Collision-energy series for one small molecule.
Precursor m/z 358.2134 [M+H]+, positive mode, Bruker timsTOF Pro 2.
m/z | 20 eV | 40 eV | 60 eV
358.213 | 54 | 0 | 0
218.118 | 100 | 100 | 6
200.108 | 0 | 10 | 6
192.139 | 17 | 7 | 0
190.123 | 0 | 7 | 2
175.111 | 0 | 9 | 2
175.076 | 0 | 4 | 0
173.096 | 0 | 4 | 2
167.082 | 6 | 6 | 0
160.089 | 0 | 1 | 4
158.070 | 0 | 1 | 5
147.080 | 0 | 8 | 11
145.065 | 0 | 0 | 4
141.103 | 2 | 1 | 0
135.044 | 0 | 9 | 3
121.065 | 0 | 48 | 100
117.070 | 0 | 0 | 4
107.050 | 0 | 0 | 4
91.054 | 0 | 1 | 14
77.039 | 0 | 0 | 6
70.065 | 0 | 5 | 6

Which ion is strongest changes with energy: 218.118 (C13H16NO2+) at the low end, 121.065 (C8H9O+) at the high end.
FRAGMENTS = 218.118 C13H16NO2+; 192.139 C12H18NO+; 147.080 C10H11O+; 121.065 C8H9O+; 91.054 C7H7+
FORMULA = C20H27N3O3
SMILES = COc1ccc(CC2CCCN2C(=O)NC2CCN(C3CC3)C2=O)cc1
